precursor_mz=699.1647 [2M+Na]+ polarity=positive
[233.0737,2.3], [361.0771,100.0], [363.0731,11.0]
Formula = C14H18N4O2S2
Instrument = Bruker timsTOF Pro 2
Collision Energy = 60 eV
Ccs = 260.8
